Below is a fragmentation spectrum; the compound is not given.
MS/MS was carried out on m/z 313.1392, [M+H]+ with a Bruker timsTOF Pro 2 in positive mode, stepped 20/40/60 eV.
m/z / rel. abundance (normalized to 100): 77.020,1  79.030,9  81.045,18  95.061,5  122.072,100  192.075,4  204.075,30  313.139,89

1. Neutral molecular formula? C13H15F3N6
2. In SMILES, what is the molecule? CN(Cc1nnc2n1CCCC2C(F)(F)F)c1cnccn1
